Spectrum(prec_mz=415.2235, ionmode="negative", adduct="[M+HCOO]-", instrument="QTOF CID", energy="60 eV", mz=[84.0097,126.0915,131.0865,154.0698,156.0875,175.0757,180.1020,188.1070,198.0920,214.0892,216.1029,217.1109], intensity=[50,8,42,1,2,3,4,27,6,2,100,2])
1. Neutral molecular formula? C22H30N2O3
2. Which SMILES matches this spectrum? O=C(CCC1CCC1)NC1CN(C(=O)c2cccc3c2CCCC3)CC1O
